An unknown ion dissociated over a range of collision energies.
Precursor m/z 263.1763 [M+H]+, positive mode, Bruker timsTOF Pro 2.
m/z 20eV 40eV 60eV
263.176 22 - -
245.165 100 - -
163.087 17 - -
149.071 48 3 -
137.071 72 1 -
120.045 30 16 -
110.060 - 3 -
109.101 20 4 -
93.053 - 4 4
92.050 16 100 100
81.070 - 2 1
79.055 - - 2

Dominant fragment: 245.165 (C15H21N2O+) at low energy, 92.050 (C6H6N+) at high energy.
1. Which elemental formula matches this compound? C15H22N2O2
2. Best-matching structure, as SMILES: Cc1cccc(C(=O)NCC(O)C2CCCCC2)n1
